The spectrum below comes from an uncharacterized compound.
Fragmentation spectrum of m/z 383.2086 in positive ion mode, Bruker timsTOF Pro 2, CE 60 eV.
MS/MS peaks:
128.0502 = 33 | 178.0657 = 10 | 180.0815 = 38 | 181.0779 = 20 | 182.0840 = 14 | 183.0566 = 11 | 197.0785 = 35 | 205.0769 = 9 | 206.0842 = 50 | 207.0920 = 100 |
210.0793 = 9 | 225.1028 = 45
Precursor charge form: [M+H]+. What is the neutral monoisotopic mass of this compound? 382.2005. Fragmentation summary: 225.1028 C14H13N2O+, 207.0920 C14H11N2+, 206.0842 C14H10N2+, 180.0815 C13H10N+, 128.0502 C9H6N+. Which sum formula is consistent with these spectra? C21H26N4O3. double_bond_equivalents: 11. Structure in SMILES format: COC(=O)N1CCCC(NC(=O)c2cc3ccccc3nc2N2CCCC2)C1. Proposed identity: methyl 3-[2-(pyrrolidin-1-yl)quinoline-3-amido]piperidine-1-carboxylate.
